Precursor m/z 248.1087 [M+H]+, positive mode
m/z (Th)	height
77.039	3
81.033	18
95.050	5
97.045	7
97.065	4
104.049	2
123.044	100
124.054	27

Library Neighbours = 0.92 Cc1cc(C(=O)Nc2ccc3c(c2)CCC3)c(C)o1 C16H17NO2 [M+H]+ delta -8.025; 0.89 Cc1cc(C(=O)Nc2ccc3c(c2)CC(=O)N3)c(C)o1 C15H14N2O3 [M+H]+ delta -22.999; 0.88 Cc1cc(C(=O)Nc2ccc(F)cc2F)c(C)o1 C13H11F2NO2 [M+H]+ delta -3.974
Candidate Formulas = C6H16ClF2N5O (+1.1 ppm), C5H16F2N5O2P (+1.8 ppm), C14H14FNO2 (+2.3 ppm), C9H15ClFN5 (+5.8 ppm), C9H14F5NO (+7.6 ppm); 13 CHNOPSFCl formulas within 10 ppm
Formula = C14H14FNO2
Fragments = 124.054 C7H7FN+; 123.044 C7H7O2+; 97.065 C6H9O+; 97.045 C6H6F+; 95.050 C6H7O+; 81.033 C5H5O+; 77.039 C6H5+
Smiles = Cc1ccc(NC(=O)c2cc(C)oc2C)c(F)c1
Instrument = Bruker timsTOF Pro 2
Collision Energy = 40 eV
Ccs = 155.1
